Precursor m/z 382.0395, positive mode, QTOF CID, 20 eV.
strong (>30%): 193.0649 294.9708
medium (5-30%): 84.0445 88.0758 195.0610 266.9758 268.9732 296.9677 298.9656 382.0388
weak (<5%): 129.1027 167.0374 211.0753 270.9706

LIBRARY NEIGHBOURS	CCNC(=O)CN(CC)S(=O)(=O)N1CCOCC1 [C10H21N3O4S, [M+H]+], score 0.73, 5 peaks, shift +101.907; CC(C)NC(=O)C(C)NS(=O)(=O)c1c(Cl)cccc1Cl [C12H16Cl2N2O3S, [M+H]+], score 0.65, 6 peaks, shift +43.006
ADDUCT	[M+H]+
FORMULA	C13H17Cl2N3O4S
FRAGMENTS	294.9708 C9H9Cl2N2O3S+; 193.0649 C6H13N2O3S+; 84.0445 C4H6NO+
NEUTRAL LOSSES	C4H9NO (morpholine) to 294.9708
GROUPS	amide; sulfonamide; benzene ring; morpholine; aryl chloride
NAME	N-(2,6-dichlorophenyl)-2-[methyl(morpholine-4-sulfonyl)amino]acetamide
SMILES	N(C)(CC(=O)Nc1c(Cl)cccc1Cl)S(=O)(=O)N1CCOCC1
